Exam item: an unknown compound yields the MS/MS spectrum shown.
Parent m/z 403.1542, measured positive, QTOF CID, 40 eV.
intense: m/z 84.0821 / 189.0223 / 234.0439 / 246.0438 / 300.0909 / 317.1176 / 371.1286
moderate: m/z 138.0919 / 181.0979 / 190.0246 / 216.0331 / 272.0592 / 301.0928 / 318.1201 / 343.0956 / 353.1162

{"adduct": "[M+H]+", "formula": "C20H23ClN4O3", "smiles": "COCCC(=O)N1CCC(NC(=O)c2ccnc(-c3ccc(Cl)cc3)n2)CC1", "name": "2-(4-chlorophenyl)-N-[1-(3-methoxypropanoyl)piperidin-4-yl]pyrimidine-4-carboxamide"}
